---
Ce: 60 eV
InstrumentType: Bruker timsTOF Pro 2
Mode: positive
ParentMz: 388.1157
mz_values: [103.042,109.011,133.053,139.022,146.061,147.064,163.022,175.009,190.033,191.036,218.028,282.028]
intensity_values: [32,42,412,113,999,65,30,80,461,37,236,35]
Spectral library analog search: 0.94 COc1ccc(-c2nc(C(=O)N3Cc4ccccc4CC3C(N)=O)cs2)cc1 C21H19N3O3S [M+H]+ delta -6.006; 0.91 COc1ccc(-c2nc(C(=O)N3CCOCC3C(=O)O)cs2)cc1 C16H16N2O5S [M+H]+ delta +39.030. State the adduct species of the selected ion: [M+H]+. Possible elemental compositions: C19H21N3O2S2 (+2.3 ppm), C10H18F5N3O7 (+5.0 ppm), C15H21ClF3NO5 (+6.2 ppm); 135 CHNOPSFCl formulas within 10 ppm. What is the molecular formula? C19H21N3O2S2. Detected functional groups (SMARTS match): amide, methoxy, tertiary amine, benzene ring, thiophene, thiazole. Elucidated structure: COc1ccc(-c2nc(C(=O)NCC(c3ccsc3)N(C)C)cs2)cc1.
